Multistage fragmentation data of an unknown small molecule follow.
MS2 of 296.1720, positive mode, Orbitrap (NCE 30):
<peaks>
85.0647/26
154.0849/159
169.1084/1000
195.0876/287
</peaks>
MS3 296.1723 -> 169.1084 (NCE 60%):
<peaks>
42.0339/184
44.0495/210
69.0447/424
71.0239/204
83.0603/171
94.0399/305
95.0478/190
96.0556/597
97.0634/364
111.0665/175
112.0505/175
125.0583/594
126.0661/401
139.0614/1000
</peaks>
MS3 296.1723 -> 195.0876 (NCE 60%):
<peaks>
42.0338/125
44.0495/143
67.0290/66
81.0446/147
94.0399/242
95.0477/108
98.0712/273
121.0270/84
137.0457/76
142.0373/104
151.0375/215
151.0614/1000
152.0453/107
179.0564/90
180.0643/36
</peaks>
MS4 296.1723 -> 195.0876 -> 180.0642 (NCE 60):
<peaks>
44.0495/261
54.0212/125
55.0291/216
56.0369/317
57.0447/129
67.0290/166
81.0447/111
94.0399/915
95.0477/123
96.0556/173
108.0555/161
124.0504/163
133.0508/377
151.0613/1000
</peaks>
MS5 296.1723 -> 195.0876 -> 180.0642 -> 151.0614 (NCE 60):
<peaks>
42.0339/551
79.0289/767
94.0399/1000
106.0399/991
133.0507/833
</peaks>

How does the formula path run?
C13H22N5O3+ -(C6H9NO2)-> C7H13N4O+
C13H22N5O3+ -(C5H11NO)-> C8H11N4O2+ -(CH3)-> C7H8N4O2+ -(CHO)-> C6H7N4O+
{"adduct": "[M+H]+", "formula": "C13H21N5O3", "smiles": "COc1ncnc(N(C)C)c1NC(=O)NC1(C)CCOC1", "name": "1-[4-(dimethylamino)-6-methoxypyrimidin-5-yl]-3-(3-methyloxolan-3-yl)urea"}
